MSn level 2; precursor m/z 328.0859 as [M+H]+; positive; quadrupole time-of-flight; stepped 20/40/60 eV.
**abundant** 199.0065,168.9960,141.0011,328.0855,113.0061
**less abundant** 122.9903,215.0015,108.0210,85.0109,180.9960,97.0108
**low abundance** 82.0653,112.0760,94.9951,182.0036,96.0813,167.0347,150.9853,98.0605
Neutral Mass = 327.0777
Fragments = 215.0015 C8H7O5S+; 199.0065 C8H7O4S+; 168.9960 C7H5O3S+; 141.0011 C6H5O2S+; 122.9903 C6H3OS+
Formula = C14H17NO6S
Smiles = COc1cc(C(=O)O)ccc1S(=O)(=O)N(C1CC1)C1COC1
